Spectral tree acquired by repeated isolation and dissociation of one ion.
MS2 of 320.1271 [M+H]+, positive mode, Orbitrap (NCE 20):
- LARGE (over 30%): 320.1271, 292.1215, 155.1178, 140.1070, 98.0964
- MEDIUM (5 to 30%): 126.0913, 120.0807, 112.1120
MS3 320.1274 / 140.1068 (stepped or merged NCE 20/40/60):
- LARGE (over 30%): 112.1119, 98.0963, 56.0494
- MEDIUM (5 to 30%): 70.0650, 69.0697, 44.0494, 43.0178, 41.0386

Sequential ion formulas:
C15H19ClN5O+, minus C7H5ClN4 gives C8H14NO+
State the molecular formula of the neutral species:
C15H18ClN5O
Annotated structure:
CC1CCN(C(=O)Cn2nnnc2-c2ccc(Cl)cc2)CC1
